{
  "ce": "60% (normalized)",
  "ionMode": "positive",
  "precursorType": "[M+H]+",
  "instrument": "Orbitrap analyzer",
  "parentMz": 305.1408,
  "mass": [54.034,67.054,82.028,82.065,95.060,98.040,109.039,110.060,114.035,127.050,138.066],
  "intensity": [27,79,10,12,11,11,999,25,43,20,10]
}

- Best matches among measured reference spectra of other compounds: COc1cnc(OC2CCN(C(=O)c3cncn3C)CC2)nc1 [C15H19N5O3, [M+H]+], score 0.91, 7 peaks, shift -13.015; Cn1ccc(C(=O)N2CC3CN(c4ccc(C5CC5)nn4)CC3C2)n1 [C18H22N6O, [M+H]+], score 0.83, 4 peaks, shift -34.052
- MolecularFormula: C15H17FN4O2
- Report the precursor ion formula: C15H18FN4O2+
- Structural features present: amide, pyridine, pyrrolidine, pyrazole, aryl fluoride
- Resolved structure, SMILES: Cn1nccc1C(=O)N1CCC(COc2ccc(F)cn2)C1
